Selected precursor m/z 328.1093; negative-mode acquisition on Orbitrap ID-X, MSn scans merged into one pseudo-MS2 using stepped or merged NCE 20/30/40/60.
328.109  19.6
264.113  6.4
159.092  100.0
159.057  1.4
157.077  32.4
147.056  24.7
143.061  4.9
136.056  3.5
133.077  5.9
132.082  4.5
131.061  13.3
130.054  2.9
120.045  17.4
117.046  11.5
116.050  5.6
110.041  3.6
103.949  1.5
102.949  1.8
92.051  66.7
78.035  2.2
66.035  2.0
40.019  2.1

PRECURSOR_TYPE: [M-H]-. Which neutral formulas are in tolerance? C12H16F5N3O2 (+0.9 ppm), C17H16FN3O3 (-3.0 ppm), C9H18ClF2N7O2 (-3.9 ppm), C10H21FN3O6P (+4.2 ppm); 28 CHNOPSFCl formulas within 5 ppm. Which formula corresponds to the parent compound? C17H16FN3O3. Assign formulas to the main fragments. 264.113 C16H14N3O-; 159.092 C10H11N2-; 157.077 C10H9N2-; 147.056 C8H7N2O-; 133.077 C8H9N2-; 131.061 C8H7N2-; 117.046 C7H5N2-; 92.051 C6H6N-. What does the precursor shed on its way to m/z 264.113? CHFO2. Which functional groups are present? carboxylic acid; amide; aniline nitrogen; benzene ring; pyridine; piperazine; aryl fluoride. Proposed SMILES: O=C(O)c1ncccc1C(=O)N1CCN(c2ccccc2F)CC1.
